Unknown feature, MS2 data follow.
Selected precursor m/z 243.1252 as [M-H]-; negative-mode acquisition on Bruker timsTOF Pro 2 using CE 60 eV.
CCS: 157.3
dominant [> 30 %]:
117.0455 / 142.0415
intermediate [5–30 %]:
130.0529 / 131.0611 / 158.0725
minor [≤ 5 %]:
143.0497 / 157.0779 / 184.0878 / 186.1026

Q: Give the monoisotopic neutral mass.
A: 244.1324
Q: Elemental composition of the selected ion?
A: C13H15N4O-
Q: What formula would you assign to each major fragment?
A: 158.0725 C9H8N3-; 142.0415 C8H4N3-; 131.0611 C8H7N2-; 130.0529 C8H6N2-; 117.0455 C7H5N2-
Q: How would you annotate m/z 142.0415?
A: C8H4N3-
Q: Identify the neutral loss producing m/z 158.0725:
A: C4H7NO
Q: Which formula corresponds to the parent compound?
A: C13H16N4O
Q: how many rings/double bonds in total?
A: 8
Q: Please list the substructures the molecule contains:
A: urea, benzene ring, pyrrolidine, imidazole
Q: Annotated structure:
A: N(C)C(=O)N1CCCC1c1nc2ccccc2[nH]1
